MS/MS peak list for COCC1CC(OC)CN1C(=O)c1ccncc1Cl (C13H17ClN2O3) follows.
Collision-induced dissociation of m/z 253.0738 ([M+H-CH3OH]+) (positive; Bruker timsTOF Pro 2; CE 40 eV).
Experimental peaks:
139.990=1.00  111.995=0.76  84.984=0.20  117.045=0.10  76.018=0.09  118.052=0.08  153.022=0.08  126.011=0.06
